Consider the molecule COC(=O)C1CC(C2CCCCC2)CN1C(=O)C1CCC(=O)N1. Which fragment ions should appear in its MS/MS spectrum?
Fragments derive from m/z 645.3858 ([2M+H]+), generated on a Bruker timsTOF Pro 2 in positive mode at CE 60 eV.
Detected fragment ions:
tall [>30%]: [152.144, 212.165]
medium [5-30%]: [84.045, 151.076, 263.177]
short [<5%]: [323.198]
